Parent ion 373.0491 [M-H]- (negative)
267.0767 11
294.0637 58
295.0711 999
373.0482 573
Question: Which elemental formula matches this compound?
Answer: C17H14N2O6S
Question: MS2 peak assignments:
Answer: 295.0711 C16H11N2O4-, 294.0637 C16H10N2O4-
Question: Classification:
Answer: Organoheterocyclic compounds > Benzopyrans > 1-benzopyrans
Question: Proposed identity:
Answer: Iguratimod
Question: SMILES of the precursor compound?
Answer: CS(=O)(=O)Nc1cc2occ(NC=O)c(=O)c2cc1Oc1ccccc1
Question: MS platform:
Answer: Orbitrap ID-X
Question: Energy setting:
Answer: NCE 20%
